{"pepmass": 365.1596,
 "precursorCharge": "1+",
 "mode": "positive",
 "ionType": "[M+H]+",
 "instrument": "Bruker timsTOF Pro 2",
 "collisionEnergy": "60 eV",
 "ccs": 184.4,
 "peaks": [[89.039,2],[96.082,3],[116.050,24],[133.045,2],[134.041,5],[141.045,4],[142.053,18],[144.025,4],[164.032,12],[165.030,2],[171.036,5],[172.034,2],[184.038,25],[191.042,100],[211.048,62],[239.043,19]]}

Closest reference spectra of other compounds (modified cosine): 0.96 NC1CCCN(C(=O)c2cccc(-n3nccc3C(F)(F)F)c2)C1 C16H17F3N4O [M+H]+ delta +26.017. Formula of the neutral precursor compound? C18H19F3N4O. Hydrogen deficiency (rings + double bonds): 10. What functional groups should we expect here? amide, tertiary amine, benzene ring, piperazine, pyrrolidine, pyrazole, trifluoromethyl. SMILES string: O=C(c1cccc(-n2nccc2C(F)(F)F)c1)N1CCN2CCCC2C1.
